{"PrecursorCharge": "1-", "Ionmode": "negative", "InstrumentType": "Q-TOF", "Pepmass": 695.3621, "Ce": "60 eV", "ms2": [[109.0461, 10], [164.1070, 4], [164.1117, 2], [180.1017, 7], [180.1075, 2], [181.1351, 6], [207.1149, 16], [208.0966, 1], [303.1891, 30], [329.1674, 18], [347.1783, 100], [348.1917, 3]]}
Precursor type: [2M-H]-. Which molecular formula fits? C19H25FN2O3. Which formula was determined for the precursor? C38H49F2N4O6-. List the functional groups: carboxylic acid, amide, tertiary amine, benzene ring, pyrrolidine, aryl fluoride. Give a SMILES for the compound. C(CNC(=O)CN1C(C(=O)O)CC2CCCCC21)c1ccc(F)cc1. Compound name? 1-({[2-(4-fluorophenyl)ethyl]carbamoyl}methyl)-octahydro-1H-indole-2-carboxylic acid.
